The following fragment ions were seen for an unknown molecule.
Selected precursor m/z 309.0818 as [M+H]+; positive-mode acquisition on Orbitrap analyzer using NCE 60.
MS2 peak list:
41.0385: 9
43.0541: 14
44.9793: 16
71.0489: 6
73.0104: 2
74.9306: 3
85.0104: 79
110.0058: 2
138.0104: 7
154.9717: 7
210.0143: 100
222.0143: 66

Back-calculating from [M+H]+, 309.0818 - 1.0073 yields a neutral mass of 308.0745 Da.
We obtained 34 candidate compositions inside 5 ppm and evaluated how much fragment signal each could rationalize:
C13H13FN4O2S +0.6 ppm, 99%
C14H17N2O2PS -1.0 ppm, 99%
C15H17ClN2OS -1.6 ppm, 99%
C10H14F2N4O3S -3.1 ppm, 99%
While C15H17ClN2OS and C13H13FN4O2S explain an equal share of the peaks, the assignment goes to C15H17ClN2OS (-1.6 ppm, RDBE 8).
Fragments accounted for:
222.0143 C11H9ClNS+, loss of C4H9NO
210.0143 C10H9ClNS+, loss of C5H9NO
71.0489 C4H7O+, loss of C11H11ClN2S
43.0541 C3H7+, loss of C12H11ClN2OS
41.0385 C3H5+, loss of C12H13ClN2OS
Putative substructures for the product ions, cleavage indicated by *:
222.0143 *CCc1csc(-c2ccc(Cl)cc2)n1
210.0143 *Cc1csc(-c2ccc(Cl)cc2)n1
71.0489 *C(=O)CCC
The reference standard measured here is Azoramide, C15H17ClN2OS, CCCC(=O)NCCc1csc(-c2ccc(Cl)cc2)n1.
What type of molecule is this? Organoheterocyclic compounds > Azoles > Thiazoles
